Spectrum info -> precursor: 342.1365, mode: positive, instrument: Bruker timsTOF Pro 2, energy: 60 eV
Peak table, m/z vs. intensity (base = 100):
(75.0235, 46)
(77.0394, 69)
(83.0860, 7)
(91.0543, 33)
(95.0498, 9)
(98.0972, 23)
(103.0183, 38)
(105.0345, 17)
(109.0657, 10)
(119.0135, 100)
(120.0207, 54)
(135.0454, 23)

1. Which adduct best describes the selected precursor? [M+H]+
2. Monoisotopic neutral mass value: 341.1297
3. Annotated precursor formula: C16H24NO5S+
4. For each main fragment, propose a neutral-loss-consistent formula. 120.0207 C7H4O2+, 119.0135 C7H3O2+, 103.0183 C7H3O+, 77.0394 C6H5+, 75.0235 C6H3+
5. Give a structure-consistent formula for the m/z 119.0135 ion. C7H3O2+
6. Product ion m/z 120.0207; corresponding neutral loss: C9H20NO3S
7. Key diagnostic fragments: 135.0454 = methylenedioxybenzyl or methoxybenzoyl; 105.0345 = benzoyl; 77.0394 = phenyl
8. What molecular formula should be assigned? C16H23NO5S
9. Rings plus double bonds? 6
10. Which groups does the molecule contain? ester, methoxy, sulfonamide, benzene ring
11. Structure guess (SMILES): COC(=O)c1ccc(S(=O)(=O)N(C)C(C)C2(C)CC2)c(OC)c1
